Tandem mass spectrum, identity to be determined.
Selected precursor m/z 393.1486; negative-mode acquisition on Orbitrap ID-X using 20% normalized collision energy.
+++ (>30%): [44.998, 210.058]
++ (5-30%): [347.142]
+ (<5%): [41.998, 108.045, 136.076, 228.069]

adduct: [M+HCOO]-
neutral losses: CH2O2 (formic acid from the adduct) to 347.142
formula: C18H24N2O3S
smiles: CCOc1ccccc1NC(=O)NCCC(CCO)c1cccs1
